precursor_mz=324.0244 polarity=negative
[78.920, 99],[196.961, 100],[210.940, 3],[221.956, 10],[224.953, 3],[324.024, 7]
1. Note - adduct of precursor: [M-H]-
2. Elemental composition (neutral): C14H16BrNO3
3. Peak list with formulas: 221.956 C9H5BrNO-; 210.940 C8H4BrO2-; 196.961 C8H6BrO-; 78.920 Br-
4. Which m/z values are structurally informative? 78.920 = bromide
5. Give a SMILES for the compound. O=C(NC1CCCC1O)C1COc2ccc(Br)cc21
6. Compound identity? rac-5-bromo-N-[(1R,2R)-2-hydroxycyclopentyl]-2,3-dihydro-1-benzofuran-3-carboxamide
7. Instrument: Bruker timsTOF Pro 2
8. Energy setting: 40 eV
9. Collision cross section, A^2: 167.2
